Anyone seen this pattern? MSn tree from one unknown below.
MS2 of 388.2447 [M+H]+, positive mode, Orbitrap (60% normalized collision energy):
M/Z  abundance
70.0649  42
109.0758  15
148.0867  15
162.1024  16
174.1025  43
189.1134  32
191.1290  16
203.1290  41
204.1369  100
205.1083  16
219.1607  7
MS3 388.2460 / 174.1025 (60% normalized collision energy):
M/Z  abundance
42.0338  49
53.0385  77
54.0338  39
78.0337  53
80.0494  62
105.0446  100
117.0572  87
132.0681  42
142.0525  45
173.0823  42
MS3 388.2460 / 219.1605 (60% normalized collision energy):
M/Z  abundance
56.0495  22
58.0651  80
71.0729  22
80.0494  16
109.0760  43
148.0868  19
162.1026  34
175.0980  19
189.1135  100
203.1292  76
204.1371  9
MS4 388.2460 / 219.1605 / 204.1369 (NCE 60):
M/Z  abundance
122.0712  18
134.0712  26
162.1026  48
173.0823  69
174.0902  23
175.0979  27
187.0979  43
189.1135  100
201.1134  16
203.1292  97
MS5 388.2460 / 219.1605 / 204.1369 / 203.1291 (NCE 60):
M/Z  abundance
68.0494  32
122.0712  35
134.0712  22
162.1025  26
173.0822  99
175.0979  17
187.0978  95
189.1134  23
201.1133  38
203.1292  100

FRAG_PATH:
C19H30N7O2+, minus C9H18N4O2 gives C10H12N3+
C19H30N7O2+, minus C7H11N3O2 gives C12H19N4+, minus CH3 gives C11H16N4+, minus H gives C11H15N4+
- Which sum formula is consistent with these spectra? C19H29N7O2
- Structure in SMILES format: CCc1noc(CN(C)C(=O)c2nc(C)c(C)c(N3CCC(N(C)C)C3)n2)n1
